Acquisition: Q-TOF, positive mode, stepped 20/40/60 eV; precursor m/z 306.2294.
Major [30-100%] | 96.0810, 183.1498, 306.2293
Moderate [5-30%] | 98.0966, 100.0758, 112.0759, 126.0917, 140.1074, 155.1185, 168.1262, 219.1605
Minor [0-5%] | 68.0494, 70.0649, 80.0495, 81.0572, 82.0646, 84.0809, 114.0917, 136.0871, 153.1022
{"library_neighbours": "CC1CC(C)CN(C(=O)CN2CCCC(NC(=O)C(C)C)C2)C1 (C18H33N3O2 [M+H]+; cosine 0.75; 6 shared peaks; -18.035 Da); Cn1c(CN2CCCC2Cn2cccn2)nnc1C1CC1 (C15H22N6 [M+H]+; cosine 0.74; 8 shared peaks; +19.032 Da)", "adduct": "[M+H]+", "formula": "C16H27N5O", "groups": "tertiary amine, morpholine, pyrrolidine", "name": "4-[(2R,3R)-2-methyl-1-({5H,6H,7H,8H-[1,2,4]triazolo[4,3-a]pyridin-3-yl}methyl)pyrrolidin-3-yl]morpholine", "smiles": "CC1C(N2CCOCC2)CCN1Cc1nnc2n1CCCC2"}
